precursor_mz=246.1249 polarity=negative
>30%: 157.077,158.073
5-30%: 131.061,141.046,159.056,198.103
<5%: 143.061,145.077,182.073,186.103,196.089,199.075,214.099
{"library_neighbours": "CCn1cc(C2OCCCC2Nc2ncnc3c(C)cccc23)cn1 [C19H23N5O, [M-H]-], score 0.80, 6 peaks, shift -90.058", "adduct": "[M-H]-", "candidate_formulas": "C13H17N3O2 (+0.4 ppm), C8H17F4N3O (+5.7 ppm), C12H22ClNO2 (-7.0 ppm); 6 CHNOPSFCl formulas within 10 ppm", "formula": "C13H17N3O2", "precursor_ion": "C13H16N3O2-", "smiles": "Cc1cccc2c(NC(C)(CO)CO)ncnc12", "instrument": "Bruker timsTOF Pro 2", "collision_energy": "40 eV", "ccs": "156.9"}
